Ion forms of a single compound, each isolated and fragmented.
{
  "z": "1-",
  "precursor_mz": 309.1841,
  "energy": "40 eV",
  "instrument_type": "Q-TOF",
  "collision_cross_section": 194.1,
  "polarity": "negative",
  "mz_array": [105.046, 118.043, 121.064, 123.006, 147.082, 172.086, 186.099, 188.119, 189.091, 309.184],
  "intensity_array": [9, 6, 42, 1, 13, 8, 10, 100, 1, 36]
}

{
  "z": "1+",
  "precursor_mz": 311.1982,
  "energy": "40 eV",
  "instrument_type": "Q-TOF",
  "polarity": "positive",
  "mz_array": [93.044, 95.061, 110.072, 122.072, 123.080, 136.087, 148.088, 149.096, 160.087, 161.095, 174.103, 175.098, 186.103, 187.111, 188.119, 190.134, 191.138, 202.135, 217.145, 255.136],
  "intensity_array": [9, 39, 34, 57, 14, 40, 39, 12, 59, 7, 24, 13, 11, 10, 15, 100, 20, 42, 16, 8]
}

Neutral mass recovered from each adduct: 310.1914 from 309.1841 as [M-H]-; 310.1909 from 311.1982 as [M+H]+.
Formula: C17H22N6
Fragments: from the [M-H]- precursor, 188.119 C11H14N3-, 172.086 C10H10N3-, 121.064 C6H7N3-, 118.043 C6H4N3-, 105.046 C6H5N2-
Smiles: Cc1nccnc1N1CC(c2nc(C3CC3)n[nH]2)C(C2CC2)C1
Name: 2-[(3R,4R)-3-cyclopropyl-4-(3-cyclopropyl-1H-1,2,4-triazol-5-yl)pyrrolidin-1-yl]-3-methylpyrazine
